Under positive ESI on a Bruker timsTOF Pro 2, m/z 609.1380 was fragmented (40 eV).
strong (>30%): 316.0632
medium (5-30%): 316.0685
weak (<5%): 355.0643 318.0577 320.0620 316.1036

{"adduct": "[2M+Na]+", "formula": "C12H12FN5OS"}
